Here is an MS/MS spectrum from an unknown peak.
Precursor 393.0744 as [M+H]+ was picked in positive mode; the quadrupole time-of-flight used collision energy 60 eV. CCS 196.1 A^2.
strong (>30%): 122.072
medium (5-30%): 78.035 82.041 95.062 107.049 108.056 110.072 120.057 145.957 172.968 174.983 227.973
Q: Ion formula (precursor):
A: C15H15Cl2N8O+
Q: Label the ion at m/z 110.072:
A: C5H8N3+
Q: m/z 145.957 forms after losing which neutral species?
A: C10H13N7O
Q: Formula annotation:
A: C15H14Cl2N8O
Q: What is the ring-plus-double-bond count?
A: 12
Q: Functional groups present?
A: urea; pyridine; pyrrolidine; pyrazole; aryl chloride
Q: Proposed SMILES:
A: O=C(Nc1cnn(-c2ncc(Cl)cc2Cl)c1)N1CCC(c2nnc[nH]2)C1
Q: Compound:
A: N-[1-(3,5-dichloropyridin-2-yl)-1H-pyrazol-4-yl]-3-(4H-1,2,4-triazol-3-yl)pyrrolidine-1-carboxamide
